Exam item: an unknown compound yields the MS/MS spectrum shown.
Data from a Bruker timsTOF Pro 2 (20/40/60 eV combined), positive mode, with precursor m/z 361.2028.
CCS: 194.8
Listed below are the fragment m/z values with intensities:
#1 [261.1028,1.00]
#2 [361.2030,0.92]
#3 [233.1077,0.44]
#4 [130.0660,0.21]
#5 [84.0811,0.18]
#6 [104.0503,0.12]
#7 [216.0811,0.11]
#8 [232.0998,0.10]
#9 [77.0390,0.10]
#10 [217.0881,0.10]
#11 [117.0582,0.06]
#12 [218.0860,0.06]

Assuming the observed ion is [M+H]+, M is 361.2028 - 1.0073 = 360.1955 Da.
Mass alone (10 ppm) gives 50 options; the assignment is C22H24N4O, error +1.4 ppm, RDBE 13.
Here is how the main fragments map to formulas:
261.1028 C17H13N2O+, loss of C5H12N2
233.1077 C16H13N2+, loss of C6H12N2O
232.0998 C16H12N2+, loss of C6H13N2O
218.0860 C15H10N2+, loss of C7H15N2O
217.0881 C16H11N+, loss of C6H14N3O
216.0811 C16H10N+, loss of C6H15N3O
84.0811 C5H10N+, loss of C17H15N3O; tetrahydropyridinium (piperidine type)
77.0390 C6H5+, loss of C16H20N4O; phenyl
Putative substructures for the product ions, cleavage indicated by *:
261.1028 *C(=O)c1cn(-c2ccccc2)nc1-c1ccccc1C
233.1077 *c1cn(-c2ccccc2)nc1-c1ccccc1C
232.0998 *c1cn(-c2ccccc2)nc1-c1ccccc1C
218.0860 *c1ccccc1-c1nn(-c2ccccc2)cc1*
Annotation: Cc1ccccc1-c1nn(-c2ccccc2)cc1C(=O)NC1CCCNC1, C22H24N4O
